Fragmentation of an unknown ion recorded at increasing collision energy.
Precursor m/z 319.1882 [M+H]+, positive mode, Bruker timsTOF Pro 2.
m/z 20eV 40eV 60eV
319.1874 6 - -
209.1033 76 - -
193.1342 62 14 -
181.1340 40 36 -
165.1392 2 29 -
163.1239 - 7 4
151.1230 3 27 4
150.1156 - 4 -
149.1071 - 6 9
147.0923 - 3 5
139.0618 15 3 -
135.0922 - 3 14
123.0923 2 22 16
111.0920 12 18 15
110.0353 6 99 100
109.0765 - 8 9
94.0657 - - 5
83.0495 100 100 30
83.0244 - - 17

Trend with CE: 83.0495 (C5H7O+) dominant early, 110.0353 (C4H4N3O+) dominant late.
Q: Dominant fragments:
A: 209.1033 C9H13N4O2+; 193.1342 C11H17N2O+; 181.1340 C10H17N2O+; 165.1392 C10H17N2+; 151.1230 C9H15N2+; 139.0618 C5H7N4O+; 135.0922 C8H11N2+; 123.0923 C7H11N2+
Q: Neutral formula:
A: C15H22N6O2
Q: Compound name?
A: 2-methyl-N-{[(2S,3R)-2-(1,3,5-trimethyl-1H-pyrazol-4-yl)oxolan-3-yl]methyl}-2H-1,2,3-triazole-4-carboxamide
Q: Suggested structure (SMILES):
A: Cc1nn(C)c(C)c1C1OCCC1CNC(=O)c1cnn(C)n1
